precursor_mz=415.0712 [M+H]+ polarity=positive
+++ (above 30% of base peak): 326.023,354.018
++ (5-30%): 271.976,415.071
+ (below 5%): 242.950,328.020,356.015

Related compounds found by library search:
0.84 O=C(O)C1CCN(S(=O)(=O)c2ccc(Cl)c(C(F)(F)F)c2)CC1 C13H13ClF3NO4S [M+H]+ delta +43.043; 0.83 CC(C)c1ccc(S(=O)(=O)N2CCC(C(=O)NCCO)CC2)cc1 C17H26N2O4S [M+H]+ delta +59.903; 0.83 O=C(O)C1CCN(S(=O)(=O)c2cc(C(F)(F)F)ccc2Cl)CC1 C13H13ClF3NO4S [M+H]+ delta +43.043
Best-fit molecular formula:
C15H18ClF3N2O4S
What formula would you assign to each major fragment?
354.018 C13H12ClF3NO3S+, 326.023 C12H12ClF3NO2S+, 271.976 C8H6ClF3NO2S+
Substructures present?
amide, sulfonamide, benzene ring, piperidine, trifluoromethyl, aryl chloride
What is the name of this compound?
1-[4-chloro-3-(trifluoromethyl)benzenesulfonyl]-N-ethoxypiperidine-4-carboxamide
SMILES:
O=S(=O)(c1ccc(Cl)c(C(F)(F)F)c1)N1CCC(C(=O)NOCC)CC1
Instrument:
Bruker timsTOF Pro 2
CE:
20 eV
CCS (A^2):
185.8
